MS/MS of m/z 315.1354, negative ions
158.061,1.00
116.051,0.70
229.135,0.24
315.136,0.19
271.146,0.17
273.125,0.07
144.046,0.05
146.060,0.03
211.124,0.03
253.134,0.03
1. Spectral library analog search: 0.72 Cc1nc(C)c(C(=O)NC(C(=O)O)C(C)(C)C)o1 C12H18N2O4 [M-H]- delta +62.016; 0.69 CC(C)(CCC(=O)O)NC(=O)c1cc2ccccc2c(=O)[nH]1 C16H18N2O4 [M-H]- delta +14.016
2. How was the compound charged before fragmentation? [M-H]-
3. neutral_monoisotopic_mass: 316.1423
4. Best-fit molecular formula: C17H20N2O4
5. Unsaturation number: 9
6. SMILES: CC(=O)N1c2ccccc2CC1C(=O)N(CC(=O)O)CC1CC1
7. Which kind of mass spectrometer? Bruker timsTOF Pro 2
8. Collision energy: stepped 20/40/60 eV
9. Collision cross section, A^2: 176.2
